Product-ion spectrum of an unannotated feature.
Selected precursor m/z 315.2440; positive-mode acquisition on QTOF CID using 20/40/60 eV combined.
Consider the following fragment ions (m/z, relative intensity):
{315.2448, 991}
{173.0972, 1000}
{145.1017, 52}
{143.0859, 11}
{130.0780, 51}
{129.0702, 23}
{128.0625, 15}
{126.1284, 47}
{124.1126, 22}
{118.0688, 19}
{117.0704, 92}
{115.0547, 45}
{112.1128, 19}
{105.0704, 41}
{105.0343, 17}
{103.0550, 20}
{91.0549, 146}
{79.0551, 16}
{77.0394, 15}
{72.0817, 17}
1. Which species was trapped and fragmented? [M+H]+
2. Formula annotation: C20H30N2O
3. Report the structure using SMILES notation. CCN1CCCC(CNC(=O)c2ccc(C3CCCC3)cc2)C1
4. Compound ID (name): 4-cyclopentyl-N-[(1-ethylpiperidin-3-yl)methyl]benzamide
